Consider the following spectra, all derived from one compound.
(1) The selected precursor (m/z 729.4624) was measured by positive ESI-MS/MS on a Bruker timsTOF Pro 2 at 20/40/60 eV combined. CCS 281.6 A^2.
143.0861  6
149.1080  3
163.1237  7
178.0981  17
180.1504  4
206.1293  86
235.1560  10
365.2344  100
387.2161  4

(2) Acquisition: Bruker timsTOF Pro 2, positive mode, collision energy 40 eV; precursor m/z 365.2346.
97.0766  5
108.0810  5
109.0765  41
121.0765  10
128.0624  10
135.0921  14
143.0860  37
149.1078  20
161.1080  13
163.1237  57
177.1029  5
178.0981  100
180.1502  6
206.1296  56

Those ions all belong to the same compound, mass 364.2276 from 729.4624 as [2M+H]+, 364.2273 from 365.2346 as [M+H]+.
{"formula": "C22H28N4O", "fragments": "from the [2M+H]+ precursor, 365.2344 C22H29N4O+, 235.1560 C12H19N4O+, 206.1293 C11H16N3O+, 178.0981 C9H12N3O+, 163.1237 C10H15N2+", "name": "N-{1H,1aH,2H,3H,7bH-cyclopropa[a]naphthalen-1-yl}-4-(1-ethyl-1H-pyrazol-4-yl)piperidine-1-carboxamide", "smiles": "CCn1cc(C2CCN(C(=O)NC3C4CCc5ccccc5C43)CC2)cn1"}
